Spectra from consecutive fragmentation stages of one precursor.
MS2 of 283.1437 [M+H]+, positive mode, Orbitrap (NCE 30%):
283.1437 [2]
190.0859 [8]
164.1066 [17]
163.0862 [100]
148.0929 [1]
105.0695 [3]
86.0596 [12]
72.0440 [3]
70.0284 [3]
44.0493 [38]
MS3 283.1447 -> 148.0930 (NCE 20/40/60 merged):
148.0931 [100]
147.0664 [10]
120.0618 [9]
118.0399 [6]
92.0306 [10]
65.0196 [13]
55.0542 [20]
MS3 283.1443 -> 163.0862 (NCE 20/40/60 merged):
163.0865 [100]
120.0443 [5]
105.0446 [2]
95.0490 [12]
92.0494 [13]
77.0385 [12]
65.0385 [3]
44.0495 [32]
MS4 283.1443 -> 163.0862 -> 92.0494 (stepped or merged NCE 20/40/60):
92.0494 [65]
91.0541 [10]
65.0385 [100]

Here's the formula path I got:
C17H19N2O2+ -(C8H8O)-> C9H11N2O+ -(C3H5NO)-> C6H6N+
{"formula": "C17H18N2O2", "smiles": "O=C(Nc1ccccc1)N1CCOCC1c1ccccc1"}
